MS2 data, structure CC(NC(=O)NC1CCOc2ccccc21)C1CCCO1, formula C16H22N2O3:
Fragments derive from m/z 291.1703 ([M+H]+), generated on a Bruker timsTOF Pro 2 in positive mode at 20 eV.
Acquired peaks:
99.081: 258 "C6H11O+"; 116.107: 999 "C6H14NO+"; 133.065: 282 "C9H9O+"; 159.113: 86 "C7H15N2O2+"; 291.171: 49 "C16H23N2O3+"
Ion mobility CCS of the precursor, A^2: 163.1
